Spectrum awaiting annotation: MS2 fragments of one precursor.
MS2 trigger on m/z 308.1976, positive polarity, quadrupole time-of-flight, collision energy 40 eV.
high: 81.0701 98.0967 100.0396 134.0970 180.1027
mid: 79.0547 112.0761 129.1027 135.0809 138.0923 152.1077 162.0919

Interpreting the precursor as [M+H]+ gives M = 308.1976 - 1.0073, i.e. 307.1903 Da.
Of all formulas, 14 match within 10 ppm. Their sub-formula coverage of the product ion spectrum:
C13H26FN3O4 -1.3 ppm, 49%
C16H25N3O3 +2.4 ppm, 100%
C10H26N7O2P +5.7 ppm, 60%
C9H22FN9O2 +7.4 ppm, 87%
C13H29N3O3S -8.6 ppm, 49%
Of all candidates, C16H25N3O3 explains the product ions best (+2.4 ppm, RDBE 6).
How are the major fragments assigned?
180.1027 C10H14NO2+, loss of C6H12N2O
134.0970 C9H12N+, loss of C7H14N2O3
98.0967 C6H12N+, loss of C10H14N2O3
81.0701 C6H9+, loss of C10H17N3O3
79.0547 C6H7+, loss of C10H19N3O3
Cleavage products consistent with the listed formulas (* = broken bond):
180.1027 *C(=O)CCc1ncc(C(C)(C)C)o1
Top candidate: (3S,4S)-1-[3-(5-tert-butyl-1,3-oxazol-2-yl)propanoyl]-4-methylpyrrolidine-3-carboxamide, C16H25N3O3, SMILES C(N)(=O)C1CN(C(=O)CCc2ncc(C(C)(C)C)o2)CC1C
